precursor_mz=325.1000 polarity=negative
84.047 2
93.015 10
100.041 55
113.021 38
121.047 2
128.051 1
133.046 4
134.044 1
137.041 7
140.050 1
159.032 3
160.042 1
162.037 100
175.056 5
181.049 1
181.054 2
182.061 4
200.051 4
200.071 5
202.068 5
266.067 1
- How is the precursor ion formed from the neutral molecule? [M-H]-
- Neutral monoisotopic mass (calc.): 326.1078
- Which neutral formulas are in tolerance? C13H18F4N2OS (-1.0 ppm), C12H21Cl2FN4O (-1.1 ppm), C15H16F2N2O4 (-1.6 ppm), C13H19ClN6S (-2.4 ppm), C10H14N8O5 (-4.4 ppm); 63 CHNOPSFCl formulas within 10 ppm
- Which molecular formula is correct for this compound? C15H16F2N2O4
- Please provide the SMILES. OC(=O)C1(NC(=O)CC(NC(C)=O)c2c(F)cccc2F)CC1
- Identity: 1-[3-(2,6-difluorophenyl)-3-acetamidopropanamido]cyclopropane-1-carboxylic acid
- Which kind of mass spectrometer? Bruker timsTOF Pro 2
- CE: 40 eV
- Collision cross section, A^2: 172.2
